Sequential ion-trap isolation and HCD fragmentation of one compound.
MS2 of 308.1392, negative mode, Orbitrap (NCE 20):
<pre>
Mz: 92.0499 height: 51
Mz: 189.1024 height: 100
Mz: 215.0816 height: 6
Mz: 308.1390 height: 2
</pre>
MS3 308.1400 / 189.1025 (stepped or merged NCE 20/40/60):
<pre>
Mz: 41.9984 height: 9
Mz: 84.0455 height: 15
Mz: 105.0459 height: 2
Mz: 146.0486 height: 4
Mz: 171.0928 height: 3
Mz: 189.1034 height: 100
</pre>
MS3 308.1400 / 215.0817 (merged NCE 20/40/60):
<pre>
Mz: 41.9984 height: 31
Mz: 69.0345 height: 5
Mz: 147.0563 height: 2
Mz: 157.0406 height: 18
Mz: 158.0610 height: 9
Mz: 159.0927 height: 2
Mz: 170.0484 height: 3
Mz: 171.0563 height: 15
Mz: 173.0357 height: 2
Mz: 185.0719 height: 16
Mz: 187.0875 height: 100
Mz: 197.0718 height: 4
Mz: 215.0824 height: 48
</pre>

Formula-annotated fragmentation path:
C18H18N3O2-, minus C7H5NO gives C11H13N2O-
C18H18N3O2-, minus C6H7N gives C12H11N2O2-
Precursor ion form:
[M-H]-
Deduce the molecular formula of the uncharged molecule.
C18H19N3O2
Elucidated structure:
Cc1ccc(NC(=O)Nc2ccccc2)cc1N1CCCC1=O
